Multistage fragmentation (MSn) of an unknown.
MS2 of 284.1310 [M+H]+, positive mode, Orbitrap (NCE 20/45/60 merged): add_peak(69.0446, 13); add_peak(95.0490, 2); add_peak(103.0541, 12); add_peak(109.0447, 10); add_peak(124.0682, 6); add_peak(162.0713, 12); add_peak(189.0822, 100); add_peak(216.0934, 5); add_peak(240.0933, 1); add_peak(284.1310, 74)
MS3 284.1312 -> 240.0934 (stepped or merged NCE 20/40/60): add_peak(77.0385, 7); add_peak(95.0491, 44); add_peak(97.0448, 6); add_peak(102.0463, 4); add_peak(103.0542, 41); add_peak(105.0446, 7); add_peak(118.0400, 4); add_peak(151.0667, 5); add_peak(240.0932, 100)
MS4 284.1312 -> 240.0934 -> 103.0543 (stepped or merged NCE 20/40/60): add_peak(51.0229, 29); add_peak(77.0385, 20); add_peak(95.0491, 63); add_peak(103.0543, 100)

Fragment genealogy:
C15H15FN5+ -(CH4N2)-> C14H11FN3+ -(C6H4FN3)-> C8H7+
Formula	C15H14FN5
Smiles	CCc1cc(Nc2cc(-n3ccnc3)ncn2)ccc1F
Name	N-(3-ethyl-4-fluorophenyl)-6-(1H-imidazol-1-yl)pyrimidin-4-amine
